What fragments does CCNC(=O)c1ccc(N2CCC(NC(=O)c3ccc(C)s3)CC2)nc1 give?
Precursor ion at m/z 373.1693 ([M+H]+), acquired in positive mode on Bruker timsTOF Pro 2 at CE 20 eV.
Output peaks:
{125.0060, 28}[C6H5OS+]  {178.0982, 10}[C9H12N3O+]  {204.1134, 3}[C11H14N3O+]  {231.1611, 4}[C13H19N4+]  {232.1448, 29}[C13H18N3O+]  {275.1502, 3}[C14H19N4O2+]  {302.1326, 4}[C16H20N3OS+]  {328.1120, 100}[C17H18N3O2S+]  {373.1697, 94}[C19H25N4O2S+]
Ion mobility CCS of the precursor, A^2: 196.9
